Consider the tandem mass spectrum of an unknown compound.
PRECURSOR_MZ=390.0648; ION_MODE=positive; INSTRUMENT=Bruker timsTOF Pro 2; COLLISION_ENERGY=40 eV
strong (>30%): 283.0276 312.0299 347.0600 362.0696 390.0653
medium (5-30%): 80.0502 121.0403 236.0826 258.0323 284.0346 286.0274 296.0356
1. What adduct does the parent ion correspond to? [M+H]+
2. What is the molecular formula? C21H12ClN3O3
3. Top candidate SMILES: O=C1c2oc3ccc(Cl)cc3c(=O)c2C(c2ccncc2)N1c1ccccn1
